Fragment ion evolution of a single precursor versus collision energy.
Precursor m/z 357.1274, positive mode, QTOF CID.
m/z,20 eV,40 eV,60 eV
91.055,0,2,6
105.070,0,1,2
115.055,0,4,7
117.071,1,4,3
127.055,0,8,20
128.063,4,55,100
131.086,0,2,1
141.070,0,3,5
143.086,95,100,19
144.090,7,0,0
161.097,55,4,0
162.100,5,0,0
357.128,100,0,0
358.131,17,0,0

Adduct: [M+H]+
Formula: C19H20N2O3S
Smiles: CC(C)Cc1ccccc1-c1nc(-c2ccc(S(C)(=O)=O)cc2)no1
Name: 3-(4-methanesulfonylphenyl)-5-[2-(2-methylpropyl)phenyl]-1,2,4-oxadiazole
